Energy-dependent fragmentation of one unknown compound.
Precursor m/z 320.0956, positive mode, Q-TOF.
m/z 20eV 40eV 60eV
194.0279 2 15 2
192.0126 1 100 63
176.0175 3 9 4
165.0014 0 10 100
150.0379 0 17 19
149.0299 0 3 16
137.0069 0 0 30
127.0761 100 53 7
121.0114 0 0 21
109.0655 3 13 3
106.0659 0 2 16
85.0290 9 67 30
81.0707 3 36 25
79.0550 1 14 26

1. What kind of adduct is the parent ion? [M+H]+
2. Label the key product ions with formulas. 194.0279 C9H8NO2S+, 192.0126 C9H6NO2S+, 150.0379 C8H8NS+, 149.0299 C8H7NS+, 127.0761 C7H11O2+, 109.0655 C7H9O+, 106.0659 C7H8N+, 85.0290 C4H5O2+
3. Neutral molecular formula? C16H17NO4S
4. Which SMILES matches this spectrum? s1c(C(=O)O)cc2cc(NC(=O)CCC3CCCO3)ccc12
